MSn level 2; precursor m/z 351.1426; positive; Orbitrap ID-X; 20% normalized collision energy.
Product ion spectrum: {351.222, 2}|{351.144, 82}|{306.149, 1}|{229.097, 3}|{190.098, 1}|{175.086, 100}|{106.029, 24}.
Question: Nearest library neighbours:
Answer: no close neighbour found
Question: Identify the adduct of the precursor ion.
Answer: [M+Na]+
Question: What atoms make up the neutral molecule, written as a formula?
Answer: C17H20N4O3
Question: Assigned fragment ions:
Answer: 175.086 C10H11N2O+; 106.029 C6H4NO+
